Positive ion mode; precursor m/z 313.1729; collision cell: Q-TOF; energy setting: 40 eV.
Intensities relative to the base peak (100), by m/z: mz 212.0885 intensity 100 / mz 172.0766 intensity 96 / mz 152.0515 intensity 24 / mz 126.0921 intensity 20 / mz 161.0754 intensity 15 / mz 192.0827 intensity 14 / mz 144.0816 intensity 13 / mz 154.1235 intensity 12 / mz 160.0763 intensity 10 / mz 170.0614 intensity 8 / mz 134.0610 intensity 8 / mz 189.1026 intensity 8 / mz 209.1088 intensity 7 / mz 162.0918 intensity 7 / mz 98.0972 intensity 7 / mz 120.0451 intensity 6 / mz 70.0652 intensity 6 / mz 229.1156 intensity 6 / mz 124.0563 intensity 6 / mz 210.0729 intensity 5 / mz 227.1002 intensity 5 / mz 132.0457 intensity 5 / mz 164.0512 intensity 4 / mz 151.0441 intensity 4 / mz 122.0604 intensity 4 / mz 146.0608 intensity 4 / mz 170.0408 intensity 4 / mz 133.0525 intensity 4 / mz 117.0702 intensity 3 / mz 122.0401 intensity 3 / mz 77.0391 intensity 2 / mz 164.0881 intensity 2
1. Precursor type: [M+H]+
2. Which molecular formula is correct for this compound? C16H22F2N2O2
3. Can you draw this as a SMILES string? CCC(C)C(=O)NC1CCN(c2ccccc2OC(F)F)C1
